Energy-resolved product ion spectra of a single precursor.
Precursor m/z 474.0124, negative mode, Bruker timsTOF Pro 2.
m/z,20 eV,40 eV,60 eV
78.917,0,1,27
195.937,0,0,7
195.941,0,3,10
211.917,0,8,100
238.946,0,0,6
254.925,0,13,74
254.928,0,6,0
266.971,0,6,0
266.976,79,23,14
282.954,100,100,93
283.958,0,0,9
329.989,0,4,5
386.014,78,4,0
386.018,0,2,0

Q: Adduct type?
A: [M-H]-
Q: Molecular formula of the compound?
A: C20H18BrN3O4S
Q: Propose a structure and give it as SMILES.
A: c1cc(Br)cc2c(=O)n(CC)c(SC(C)C(=O)Nc3ccc4c(c3)OCO4)nc12
